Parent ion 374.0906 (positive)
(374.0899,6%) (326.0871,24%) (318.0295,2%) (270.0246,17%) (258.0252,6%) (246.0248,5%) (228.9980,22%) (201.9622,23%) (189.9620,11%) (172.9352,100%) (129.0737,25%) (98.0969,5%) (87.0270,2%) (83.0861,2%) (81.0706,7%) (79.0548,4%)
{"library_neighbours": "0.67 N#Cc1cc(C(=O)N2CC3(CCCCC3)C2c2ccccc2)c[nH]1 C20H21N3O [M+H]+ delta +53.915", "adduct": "[M+H]+", "formula": "C15H24BrN3OS", "fragments": "326.0871 C14H21BrN3O+, 228.9980 C8H10BrN2O+, 201.9622 C5H5BrN3O+, 172.9352 C4H2BrN2O+, 129.0737 C7H13S+", "smiles": "CSCC1(CCNC(=O)c2nn(C(C)(C)C)cc2Br)CC1", "instrument": "Bruker timsTOF Pro 2", "collision_energy": "stepped 20/40/60 eV", "ccs": "178.9"}
